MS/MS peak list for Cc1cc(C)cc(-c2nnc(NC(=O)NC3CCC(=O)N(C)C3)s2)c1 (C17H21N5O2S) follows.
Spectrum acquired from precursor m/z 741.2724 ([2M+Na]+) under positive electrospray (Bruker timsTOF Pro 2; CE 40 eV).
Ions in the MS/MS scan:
+++ (over 30%):
177.0635 [C7H10N2NaO2+]
++ (5 to 30%):
151.0849 [C6H12N2NaO+],151.0885
+ (up to 5%):
228.0557
